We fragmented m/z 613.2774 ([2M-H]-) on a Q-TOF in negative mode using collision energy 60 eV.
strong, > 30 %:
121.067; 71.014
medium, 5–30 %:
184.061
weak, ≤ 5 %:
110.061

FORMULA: C16H21NO5
SMILES: Cc1ccc(OCCC(=O)N2CCOCC2C(=O)O)cc1C
